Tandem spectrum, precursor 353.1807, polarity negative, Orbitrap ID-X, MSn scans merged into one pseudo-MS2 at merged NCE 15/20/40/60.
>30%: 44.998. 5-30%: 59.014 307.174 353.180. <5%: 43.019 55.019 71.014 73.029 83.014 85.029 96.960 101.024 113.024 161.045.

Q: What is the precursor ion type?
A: [M+HCOO]-
Q: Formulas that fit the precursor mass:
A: C15H27ClF2N2 (-1.9 ppm), C14H28O7 (-3.3 ppm), C10H25ClN8O (-4.8 ppm), C18H28O2S (+4.9 ppm); 10 CHNOPSFCl formulas within 5 ppm
Q: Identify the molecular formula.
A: C14H28O7
Q: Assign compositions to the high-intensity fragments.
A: 307.174 C14H27O7-, 101.024 C4H5O3-, 71.014 C3H3O2-, 59.014 C2H3O2-, 44.998 CHO2-
Q: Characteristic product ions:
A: 59.014 = acetate or sugar cross-ring ion
Q: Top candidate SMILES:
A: C(C)(C)CCC(O)CCOC1OC(CO)C(O)C(O)C1O
